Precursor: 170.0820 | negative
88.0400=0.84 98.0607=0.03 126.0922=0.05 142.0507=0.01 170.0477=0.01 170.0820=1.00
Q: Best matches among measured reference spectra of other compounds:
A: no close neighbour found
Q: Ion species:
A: [M-H]-
Q: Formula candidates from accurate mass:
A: C8H13NO3 (-1.6 ppm)
Q: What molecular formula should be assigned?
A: C8H13NO3
Q: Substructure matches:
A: carboxylic acid, amide
Q: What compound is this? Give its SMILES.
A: CC(NC(=O)C1CCC1)C(=O)O
Q: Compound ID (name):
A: 2-(cyclobutylformamido)propanoic acid
Q: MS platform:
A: Orbitrap ID-X
Q: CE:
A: 20% (normalized)
